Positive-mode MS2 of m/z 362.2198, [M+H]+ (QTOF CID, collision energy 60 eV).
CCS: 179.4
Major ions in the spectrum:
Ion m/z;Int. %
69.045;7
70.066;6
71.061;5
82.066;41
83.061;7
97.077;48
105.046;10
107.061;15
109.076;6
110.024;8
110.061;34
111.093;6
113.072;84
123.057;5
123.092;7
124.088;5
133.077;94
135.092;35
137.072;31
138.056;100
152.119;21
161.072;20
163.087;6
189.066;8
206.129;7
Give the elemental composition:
C18H27N5O3
Compound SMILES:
O=C(C1CC(=O)N(CC)C1c1nccn1CC)N1CCN(C(C)=O)CC1
Any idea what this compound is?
(4S,5S)-4-(4-acetylpiperazine-1-carbonyl)-1-ethyl-5-(1-ethyl-1H-imidazol-2-yl)pyrrolidin-2-one
